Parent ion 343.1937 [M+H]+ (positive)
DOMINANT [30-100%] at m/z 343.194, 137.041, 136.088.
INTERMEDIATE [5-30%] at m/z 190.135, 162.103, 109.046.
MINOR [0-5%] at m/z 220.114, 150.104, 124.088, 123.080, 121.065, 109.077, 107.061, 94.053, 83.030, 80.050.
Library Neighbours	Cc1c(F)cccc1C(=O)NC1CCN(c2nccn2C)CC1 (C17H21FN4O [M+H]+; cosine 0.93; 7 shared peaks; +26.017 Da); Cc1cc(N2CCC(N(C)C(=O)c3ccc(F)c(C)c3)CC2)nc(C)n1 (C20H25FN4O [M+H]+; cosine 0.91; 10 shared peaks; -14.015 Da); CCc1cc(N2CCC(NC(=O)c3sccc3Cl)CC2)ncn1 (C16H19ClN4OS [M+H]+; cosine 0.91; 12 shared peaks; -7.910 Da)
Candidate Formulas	C13H31ClN4O2S (+2.3 ppm), C19H23FN4O (+2.4 ppm), C19H26N4S (-4.1 ppm); 41 CHNOPSFCl formulas within 10 ppm
Formula	C19H23FN4O
Fragments	137.041 C8H6FO+, 109.046 C7H6F+
Rdbe	10
Name	N-[1-(6-ethylpyrimidin-4-yl)piperidin-4-yl]-2-fluoro-3-methylbenzamide
Smiles	CCc1cc(N2CCC(NC(=O)c3cccc(C)c3F)CC2)ncn1
Instrument	Bruker timsTOF Pro 2
Collision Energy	20/40/60 eV combined
Ccs	190.8
